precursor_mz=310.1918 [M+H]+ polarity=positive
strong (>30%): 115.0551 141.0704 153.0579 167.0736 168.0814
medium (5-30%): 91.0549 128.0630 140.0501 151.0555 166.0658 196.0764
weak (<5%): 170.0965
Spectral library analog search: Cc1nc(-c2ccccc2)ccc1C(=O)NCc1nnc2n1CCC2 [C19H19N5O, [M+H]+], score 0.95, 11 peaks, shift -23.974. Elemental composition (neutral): C19H23N3O. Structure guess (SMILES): c1cc(C(=O)NC2CCNCC2C)c(C)nc1-c1ccccc1. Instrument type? Bruker timsTOF Pro 2. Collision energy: 60 eV. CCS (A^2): 184.7.
